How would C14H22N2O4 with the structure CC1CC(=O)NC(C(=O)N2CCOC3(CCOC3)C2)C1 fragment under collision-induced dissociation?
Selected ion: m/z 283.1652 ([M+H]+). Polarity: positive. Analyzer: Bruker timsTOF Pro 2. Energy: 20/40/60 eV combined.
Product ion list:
69.0346 (17) "C4H5O+"
74.0611 (4) "C3H8NO+"
83.0501 (19) "C5H7O+"
112.0765 (41) "C6H10NO+"
144.1026 (25) "C7H14NO2+"
172.0976 (3) "C8H14NO3+"
283.1664 (100) "C14H23N2O4+"
